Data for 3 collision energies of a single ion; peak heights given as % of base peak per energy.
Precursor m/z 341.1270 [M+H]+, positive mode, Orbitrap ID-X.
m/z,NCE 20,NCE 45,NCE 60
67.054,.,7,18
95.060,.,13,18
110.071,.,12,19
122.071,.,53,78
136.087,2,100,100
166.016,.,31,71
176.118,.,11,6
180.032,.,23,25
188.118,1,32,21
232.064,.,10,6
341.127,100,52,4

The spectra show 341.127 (C17H18ClN6+) as the strongest signal at low energy, with 136.087 (C7H10N3+) taking its place at high energy.
formula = C17H17ClN6
smiles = Cc1ccnc(N2CC3CN(c4ncc(C#N)cc4Cl)CC3C2)n1
